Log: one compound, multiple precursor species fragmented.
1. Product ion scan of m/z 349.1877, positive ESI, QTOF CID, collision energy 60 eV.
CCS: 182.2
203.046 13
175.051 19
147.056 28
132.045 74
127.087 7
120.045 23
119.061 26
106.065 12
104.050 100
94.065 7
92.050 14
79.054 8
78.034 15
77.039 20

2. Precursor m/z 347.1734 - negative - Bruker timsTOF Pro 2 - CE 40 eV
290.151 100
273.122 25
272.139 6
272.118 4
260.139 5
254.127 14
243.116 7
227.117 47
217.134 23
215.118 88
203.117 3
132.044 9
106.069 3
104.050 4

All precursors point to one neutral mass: 348.1804 from 349.1877 as [M+H]+, 348.1807 from 347.1734 as [M-H]-.
1. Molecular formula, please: C17H24N4O4
2. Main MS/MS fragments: from the [M+H]+ precursor, 147.056 C8H7N2O+, 132.045 C8H6NO+, 120.045 C7H6NO+, 119.061 C7H7N2+, 104.050 C7H6N+
3. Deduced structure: CNC(=O)NC(=O)CNc1cccc(C(=O)N2CCC(CO)CC2)c1
